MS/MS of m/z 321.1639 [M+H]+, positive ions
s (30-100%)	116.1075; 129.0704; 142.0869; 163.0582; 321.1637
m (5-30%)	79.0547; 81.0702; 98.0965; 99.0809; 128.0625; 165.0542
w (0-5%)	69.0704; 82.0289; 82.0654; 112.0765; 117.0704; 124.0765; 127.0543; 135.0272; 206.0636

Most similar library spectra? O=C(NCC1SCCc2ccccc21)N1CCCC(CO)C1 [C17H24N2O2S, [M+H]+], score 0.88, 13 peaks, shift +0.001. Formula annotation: C17H24N2O2S. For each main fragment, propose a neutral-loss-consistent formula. 163.0582 C10H11S+, 142.0869 C7H12NO2+, 129.0704 C10H9+, 116.1075 C6H14NO+, 81.0702 C6H9+. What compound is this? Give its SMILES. O=C(NCC1SCCc2ccccc21)N1CCC(CO)CC1. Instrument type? Bruker timsTOF Pro 2. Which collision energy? stepped 20/40/60 eV. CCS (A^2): 175.7.
